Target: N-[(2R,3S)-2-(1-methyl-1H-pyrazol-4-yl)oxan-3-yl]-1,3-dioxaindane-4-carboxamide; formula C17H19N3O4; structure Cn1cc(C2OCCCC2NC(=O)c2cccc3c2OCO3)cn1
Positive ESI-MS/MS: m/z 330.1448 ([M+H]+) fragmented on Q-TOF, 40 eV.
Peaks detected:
83.0608; 7,
95.0610; 88,
109.0766; 17,
121.0295; 4,
123.0562; 5,
137.0719; 37,
149.0241; 88,
165.1031; 100
